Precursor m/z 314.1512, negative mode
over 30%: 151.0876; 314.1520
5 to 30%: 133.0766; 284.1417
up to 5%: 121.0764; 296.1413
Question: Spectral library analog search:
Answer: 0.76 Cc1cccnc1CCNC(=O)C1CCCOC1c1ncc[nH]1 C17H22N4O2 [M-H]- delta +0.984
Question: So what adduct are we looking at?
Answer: [M-H]-
Question: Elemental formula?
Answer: C17H21N3O3
Question: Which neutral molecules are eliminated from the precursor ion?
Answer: CH2O (formaldehyde) to 284.1417
Question: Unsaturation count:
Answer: 9
Question: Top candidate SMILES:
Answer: c1(CNC(=O)C2CCCOC2c2ncc[nH]2)cccc(CO)c1
Question: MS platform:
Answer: Bruker timsTOF Pro 2
Question: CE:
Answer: 20 eV
Question: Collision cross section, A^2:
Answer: 170.8
